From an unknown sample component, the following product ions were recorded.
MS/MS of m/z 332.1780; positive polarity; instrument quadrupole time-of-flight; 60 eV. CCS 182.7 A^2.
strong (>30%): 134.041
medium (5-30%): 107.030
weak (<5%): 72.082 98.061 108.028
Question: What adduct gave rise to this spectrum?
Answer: [M+H]+
Question: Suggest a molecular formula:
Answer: C18H22FN3O2
Question: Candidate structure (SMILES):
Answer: N#Cc1ccc(CN2CCCC(O)(C(=O)N3CCCC3)C2)cc1F
